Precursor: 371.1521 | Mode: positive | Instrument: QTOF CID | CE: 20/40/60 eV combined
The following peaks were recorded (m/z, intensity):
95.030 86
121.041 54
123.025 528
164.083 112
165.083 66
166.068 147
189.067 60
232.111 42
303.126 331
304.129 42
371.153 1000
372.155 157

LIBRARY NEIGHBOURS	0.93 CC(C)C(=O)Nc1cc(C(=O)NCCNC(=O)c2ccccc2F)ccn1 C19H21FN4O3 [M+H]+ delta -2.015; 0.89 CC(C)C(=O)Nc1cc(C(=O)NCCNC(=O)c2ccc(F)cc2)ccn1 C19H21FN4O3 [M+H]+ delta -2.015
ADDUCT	[M+H]+
FORMULA	C19H19FN4O3
FRAGMENTS	303.126 C15H16FN4O2+, 166.068 C9H9FNO+, 165.083 C9H10FN2+, 123.025 C7H4FO+, 95.030 C6H4F+
SMILES	O=C(NCCNC(=O)c1ccccc1F)c1ccnc(NC(=O)C2CC2)c1
